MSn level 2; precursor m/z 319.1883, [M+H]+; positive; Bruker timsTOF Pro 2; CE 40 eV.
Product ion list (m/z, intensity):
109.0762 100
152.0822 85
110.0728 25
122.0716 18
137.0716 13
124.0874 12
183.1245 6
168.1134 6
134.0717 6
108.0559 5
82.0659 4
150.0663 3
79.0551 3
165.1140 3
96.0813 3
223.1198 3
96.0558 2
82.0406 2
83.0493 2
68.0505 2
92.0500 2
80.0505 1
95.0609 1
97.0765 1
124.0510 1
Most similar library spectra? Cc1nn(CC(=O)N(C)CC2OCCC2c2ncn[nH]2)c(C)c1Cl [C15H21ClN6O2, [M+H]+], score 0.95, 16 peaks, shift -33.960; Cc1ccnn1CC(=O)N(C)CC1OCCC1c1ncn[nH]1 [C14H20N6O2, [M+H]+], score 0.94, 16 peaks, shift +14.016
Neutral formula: C15H22N6O2
How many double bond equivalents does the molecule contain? 8
Compound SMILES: Cc1cc(C)n(CC(=O)N(C)CC2OCCC2c2ncn[nH]2)n1
